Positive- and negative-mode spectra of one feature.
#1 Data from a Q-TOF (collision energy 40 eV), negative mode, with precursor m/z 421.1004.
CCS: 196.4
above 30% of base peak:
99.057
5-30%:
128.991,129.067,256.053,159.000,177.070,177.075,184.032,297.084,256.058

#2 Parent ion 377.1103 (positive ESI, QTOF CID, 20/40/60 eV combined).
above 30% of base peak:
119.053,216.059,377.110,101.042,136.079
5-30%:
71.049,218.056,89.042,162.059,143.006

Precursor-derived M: 376.1022 from 421.1004 as [M+HCOO]-, 376.1030 from 377.1103 as [M+H]+.
Elemental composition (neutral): C16H22ClFN2O3S
Fragment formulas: from the [M+HCOO]- precursor, 177.070 C6H13N2O2S-, 159.000 C10H4Cl-, 129.067 C5H9N2O2-, 128.991 C6H3ClF-, 99.057 C4H7N2O-
Structural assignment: CSCC(CCO)NC(=O)NC1CCOC1c1ccc(Cl)c(F)c1
Title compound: rac-1-[(2R,3S)-2-(4-chloro-3-fluorophenyl)oxolan-3-yl]-3-[4-hydroxy-1-(methylsulfanyl)butan-2-yl]urea
